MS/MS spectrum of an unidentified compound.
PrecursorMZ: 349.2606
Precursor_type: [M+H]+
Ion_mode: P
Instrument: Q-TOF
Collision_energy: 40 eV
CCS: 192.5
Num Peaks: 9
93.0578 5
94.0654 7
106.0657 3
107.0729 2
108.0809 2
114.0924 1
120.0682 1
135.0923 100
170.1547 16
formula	C19H32N4O2
smiles	CC1CN(C(C(=O)NCc2ccc(N(C)C)nc2)C(C)C)CC(C)O1
